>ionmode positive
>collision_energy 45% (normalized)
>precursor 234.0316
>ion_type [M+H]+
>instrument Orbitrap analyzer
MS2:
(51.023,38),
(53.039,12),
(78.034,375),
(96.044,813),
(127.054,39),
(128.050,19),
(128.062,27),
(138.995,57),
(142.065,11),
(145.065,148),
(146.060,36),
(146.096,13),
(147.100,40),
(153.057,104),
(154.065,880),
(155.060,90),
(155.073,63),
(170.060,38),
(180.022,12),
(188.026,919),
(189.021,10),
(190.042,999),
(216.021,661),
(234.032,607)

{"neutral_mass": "233.0244", "precursor_ion": "C12H9ClNO2+", "fragments": "190.042 C11H9ClN+; 188.026 C11H7ClN+; 154.065 C11H8N+", "neutral_losses": "CO2 (carbon dioxide) to 190.042, CH2O2 (formic acid (or H2O + CO)) to 188.026", "formula": "C12H8ClNO2", "rdbe": "9", "groups": "carboxylic acid, benzene ring, pyridine, aryl chloride", "smiles": "O=C(O)c1cc(-c2ccccn2)ccc1Cl", "name": "2-chloro-5-(pyridin-2-yl)benzoic acid"}
